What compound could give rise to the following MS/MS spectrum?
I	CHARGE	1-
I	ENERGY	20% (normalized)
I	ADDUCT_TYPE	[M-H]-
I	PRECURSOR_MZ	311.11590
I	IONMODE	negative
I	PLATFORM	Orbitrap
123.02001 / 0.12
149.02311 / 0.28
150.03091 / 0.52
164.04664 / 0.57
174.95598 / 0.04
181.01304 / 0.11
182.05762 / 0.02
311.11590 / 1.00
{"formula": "C16H16N4O3", "name": "N-(2,6-DIMETHYLPHENYL)-2-{3-METHYL-4-OXO-4H,5H-[1,2]OXAZOLO[5,4-D]PYRIMIDIN-5-YL}ACETAMIDE", "smiles": "c1(C)noc2ncn(CC(=O)Nc3c(C)cccc3C)c(=O)c12"}
